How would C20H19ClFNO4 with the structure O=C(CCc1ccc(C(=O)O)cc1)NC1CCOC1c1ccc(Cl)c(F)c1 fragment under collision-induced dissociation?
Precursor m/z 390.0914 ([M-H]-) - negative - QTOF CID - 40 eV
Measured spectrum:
{"mzs": [128.991,148.077,108.985,316.095,159.004,123.027], "intensities": [100,10,7,7,7,7]}
CCS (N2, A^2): 195.3
